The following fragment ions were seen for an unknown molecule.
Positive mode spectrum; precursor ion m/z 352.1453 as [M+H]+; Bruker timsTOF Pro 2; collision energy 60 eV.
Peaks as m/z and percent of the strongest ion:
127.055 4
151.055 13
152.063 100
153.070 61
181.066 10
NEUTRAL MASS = 351.1372
PRECURSOR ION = C23H18N3O+
FRAGMENTS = 153.070 C12H9+, 152.063 C12H8+, 151.055 C12H7+
FORMULA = C23H17N3O
SMILES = O=C(c1ccc(-c2ccccc2)cc1)N(c1ccccn1)c1ccccn1
